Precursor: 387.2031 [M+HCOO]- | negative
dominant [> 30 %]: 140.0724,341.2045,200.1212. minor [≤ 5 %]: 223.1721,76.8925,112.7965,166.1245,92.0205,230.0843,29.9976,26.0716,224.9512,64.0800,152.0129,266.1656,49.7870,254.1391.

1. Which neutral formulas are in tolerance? C19H26N4O2 (-2.0 ppm), C13H32Cl2N6 (-4.8 ppm), C22H30OS (+9.2 ppm); 33 CHNOPSFCl formulas within 10 ppm
2. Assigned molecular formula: C19H26N4O2
3. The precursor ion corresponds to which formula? C20H27N4O4-
4. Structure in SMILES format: CC(C)n1nc(-c2ccccc2)cc1NC(=O)NC1CCCCC1O
5. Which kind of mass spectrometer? Bruker timsTOF Pro 2
6. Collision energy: 20 eV
7. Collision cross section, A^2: 270.8
